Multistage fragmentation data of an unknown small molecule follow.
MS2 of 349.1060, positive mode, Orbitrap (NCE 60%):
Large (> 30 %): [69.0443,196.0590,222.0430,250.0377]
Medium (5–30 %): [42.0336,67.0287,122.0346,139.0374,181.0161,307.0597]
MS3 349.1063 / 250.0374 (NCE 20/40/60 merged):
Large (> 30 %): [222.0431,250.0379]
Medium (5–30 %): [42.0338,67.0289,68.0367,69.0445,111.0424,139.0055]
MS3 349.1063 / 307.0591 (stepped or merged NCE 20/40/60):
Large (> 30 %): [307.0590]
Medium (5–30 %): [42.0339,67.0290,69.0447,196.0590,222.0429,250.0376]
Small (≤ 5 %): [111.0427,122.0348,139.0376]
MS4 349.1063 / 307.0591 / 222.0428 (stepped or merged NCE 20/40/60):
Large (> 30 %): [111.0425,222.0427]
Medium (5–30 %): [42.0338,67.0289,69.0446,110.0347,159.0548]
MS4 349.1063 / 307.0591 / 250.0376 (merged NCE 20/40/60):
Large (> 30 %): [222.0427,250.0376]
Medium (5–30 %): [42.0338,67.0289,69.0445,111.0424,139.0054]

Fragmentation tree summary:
C16H18ClN4O3+, minus C3H6 gives C13H12ClN4O3+
adduct: [M+H]+
formula: C16H17ClN4O3
smiles: c1(=O)c2c(nc(Oc3ccccc3Cl)n2C(C)C)n(C)c(=O)n1C
